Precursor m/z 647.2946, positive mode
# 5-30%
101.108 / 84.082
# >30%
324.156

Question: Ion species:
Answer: [2M+H]+
Question: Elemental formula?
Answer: C16H19F2N3O2
Question: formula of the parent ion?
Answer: C32H39F4N6O4+
Question: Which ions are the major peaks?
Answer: 101.108 C5H13N2+, 84.082 C5H10N+
Question: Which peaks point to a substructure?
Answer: 84.082 = tetrahydropyridinium (piperidine type)
Question: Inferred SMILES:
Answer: NC1CCCN(C(=O)C2CCN(c3ccc(F)c(F)c3)C2=O)C1
Question: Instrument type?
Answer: Bruker timsTOF Pro 2
Question: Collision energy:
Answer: 40 eV
Question: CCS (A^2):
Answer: 232.1
